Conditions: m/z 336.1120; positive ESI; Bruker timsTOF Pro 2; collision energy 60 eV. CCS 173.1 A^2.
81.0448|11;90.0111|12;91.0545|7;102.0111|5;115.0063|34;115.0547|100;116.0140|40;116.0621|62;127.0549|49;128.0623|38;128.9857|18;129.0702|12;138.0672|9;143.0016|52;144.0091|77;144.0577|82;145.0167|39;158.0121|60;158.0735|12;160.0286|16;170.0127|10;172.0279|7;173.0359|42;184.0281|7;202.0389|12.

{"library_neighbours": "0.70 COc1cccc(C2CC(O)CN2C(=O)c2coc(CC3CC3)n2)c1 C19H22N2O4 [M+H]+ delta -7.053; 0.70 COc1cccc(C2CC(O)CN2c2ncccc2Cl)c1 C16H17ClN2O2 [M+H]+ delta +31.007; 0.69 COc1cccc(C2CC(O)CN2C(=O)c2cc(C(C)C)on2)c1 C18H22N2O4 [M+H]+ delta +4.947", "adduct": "[M+H]+", "formula": "C16H18ClN3O3", "smiles": "COc1cccc(C2CC(O)CN2c2nc(OC)ncc2Cl)c1"}
